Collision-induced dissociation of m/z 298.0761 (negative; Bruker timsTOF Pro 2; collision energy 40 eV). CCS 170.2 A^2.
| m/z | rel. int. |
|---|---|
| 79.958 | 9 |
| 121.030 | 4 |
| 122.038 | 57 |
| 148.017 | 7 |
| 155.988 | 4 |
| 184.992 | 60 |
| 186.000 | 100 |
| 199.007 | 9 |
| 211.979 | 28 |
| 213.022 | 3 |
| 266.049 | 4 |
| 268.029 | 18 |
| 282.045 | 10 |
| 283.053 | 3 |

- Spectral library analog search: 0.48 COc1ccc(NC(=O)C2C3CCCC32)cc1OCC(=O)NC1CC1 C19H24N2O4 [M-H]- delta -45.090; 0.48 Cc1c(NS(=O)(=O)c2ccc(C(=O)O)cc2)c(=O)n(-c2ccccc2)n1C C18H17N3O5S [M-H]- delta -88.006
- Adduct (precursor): [M-H]-
- Formulas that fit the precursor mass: C13H17NO5S (+2.1 ppm), C8H12F3N5O4 (-2.5 ppm), C9H8F3N9 (-7.0 ppm); 37 CHNOPSFCl formulas within 10 ppm
- what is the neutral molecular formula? C13H17NO5S
- Product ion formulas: 282.045 C12H12NO5S-, 268.029 C11H10NO5S-, 199.007 C8H7O4S-, 184.992 C7H5O4S-, 122.038 C7H6O2-
- Tentative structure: C=CC(C)NS(=O)(=O)c1ccc(OC)c(CC(=O)O)c1
